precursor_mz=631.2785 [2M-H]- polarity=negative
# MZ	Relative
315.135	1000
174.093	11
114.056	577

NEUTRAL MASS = 316.1423
FORMULA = C17H20N2O4
SMILES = O=C(O)C1CCN(C(=O)Cc2ccc(N3CCCC3=O)cc2)C1
INSTRUMENT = Bruker timsTOF Pro 2
COLLISION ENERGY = 40 eV
CCS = 235.6
